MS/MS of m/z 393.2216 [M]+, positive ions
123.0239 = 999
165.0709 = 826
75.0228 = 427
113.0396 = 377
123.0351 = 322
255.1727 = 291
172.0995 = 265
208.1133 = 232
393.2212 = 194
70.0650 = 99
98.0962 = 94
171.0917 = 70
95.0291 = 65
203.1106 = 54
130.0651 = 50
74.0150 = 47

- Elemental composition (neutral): C24H28FN3O
- Looking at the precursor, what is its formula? C24H28FN3O+
- Main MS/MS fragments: 208.1133 C12H15FNO+; 172.0995 C11H12N2+; 165.0709 C10H10FO+; 123.0239 C7H4FO+; 75.0228 C6H3+
- Is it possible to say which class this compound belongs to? Organic oxygen compounds > Organooxygen compounds > Carbonyl compounds
- Inferred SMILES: CN1CCN2c3c(cccc31)C1CN(CCCC(=O)c3ccc(F)cc3)CCC12
- Name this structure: lumateperone
- MS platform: Orbitrap ID-X, MSn scans merged into one pseudo-MS2
- CE: NCE 20/30/40/60 merged
